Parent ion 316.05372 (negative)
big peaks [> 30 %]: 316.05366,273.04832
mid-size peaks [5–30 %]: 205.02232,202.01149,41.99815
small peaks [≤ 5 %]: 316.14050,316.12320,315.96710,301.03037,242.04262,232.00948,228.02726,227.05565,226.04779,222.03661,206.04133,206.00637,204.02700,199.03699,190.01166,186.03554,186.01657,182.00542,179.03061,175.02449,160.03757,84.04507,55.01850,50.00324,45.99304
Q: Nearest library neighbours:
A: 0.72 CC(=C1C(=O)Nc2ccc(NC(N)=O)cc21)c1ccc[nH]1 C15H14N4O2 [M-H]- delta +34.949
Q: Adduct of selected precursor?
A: [M-H]-
Q: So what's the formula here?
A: C12H10F3N3O4
Q: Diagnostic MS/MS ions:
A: 41.99815 = cyanate
Q: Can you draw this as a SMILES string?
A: C1(C)(C)NC(=O)N(c2ccc([N+](=O)[O-])c(C(F)(F)F)c2)C1=O
Q: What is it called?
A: nilutamide
Q: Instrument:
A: Orbitrap ID-X
Q: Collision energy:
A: NCE 20/30/45/60 merged
